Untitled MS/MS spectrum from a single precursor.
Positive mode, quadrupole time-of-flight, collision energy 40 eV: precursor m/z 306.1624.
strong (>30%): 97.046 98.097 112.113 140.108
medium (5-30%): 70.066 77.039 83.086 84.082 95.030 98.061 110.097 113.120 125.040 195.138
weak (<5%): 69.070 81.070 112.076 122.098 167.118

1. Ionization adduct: [M+H]+
2. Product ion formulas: 112.113 C7H14N+; 98.097 C6H12N+; 97.046 C6H6F+
3. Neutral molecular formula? C16H20FN3O2
4. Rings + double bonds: 8
5. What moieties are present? tertiary amine; benzene ring; piperidine; aryl fluoride
6. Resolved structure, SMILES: CC1CC(c2nc(COc3ccccc3F)no2)CCN1C
7. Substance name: (2S,4S)-4-{3-[(2-fluorophenoxy)methyl]-1,2,4-oxadiazol-5-yl}-1,2-dimethylpiperidine
